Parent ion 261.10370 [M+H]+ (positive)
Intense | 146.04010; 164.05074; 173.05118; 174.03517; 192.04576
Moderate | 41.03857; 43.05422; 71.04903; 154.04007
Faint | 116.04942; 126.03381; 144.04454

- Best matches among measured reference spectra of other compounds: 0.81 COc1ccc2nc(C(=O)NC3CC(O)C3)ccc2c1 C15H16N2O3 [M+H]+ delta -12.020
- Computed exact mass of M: 260.0961
- Which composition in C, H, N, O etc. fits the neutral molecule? C14H13FN2O2
- Connectivity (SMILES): O=C(NC1CCOC1)c1cc(F)cc2cccnc12
- Instrument: Orbitrap ID-X
- Energy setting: 60% (normalized)
